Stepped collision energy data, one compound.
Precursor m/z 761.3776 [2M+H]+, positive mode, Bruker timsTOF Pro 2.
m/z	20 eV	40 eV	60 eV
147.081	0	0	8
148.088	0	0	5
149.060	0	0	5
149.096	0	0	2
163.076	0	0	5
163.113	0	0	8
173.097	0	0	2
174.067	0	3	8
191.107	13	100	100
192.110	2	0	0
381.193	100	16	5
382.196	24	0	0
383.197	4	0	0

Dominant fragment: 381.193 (C21H25N4O3+) at low energy, 191.107 (C12H15O2+) at high energy.
{"formula": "C21H24N4O3", "smiles": "CCOc1cc2c(cc1CNC(=O)c1ccc3c(c1)nnn3CC)OC(C)C2", "name": "N-[(5-ethoxy-2-methyl-2,3-dihydro-1-benzofuran-6-yl)methyl]-1-ethyl-1H-1,2,3-benzotriazole-5-carboxamide"}
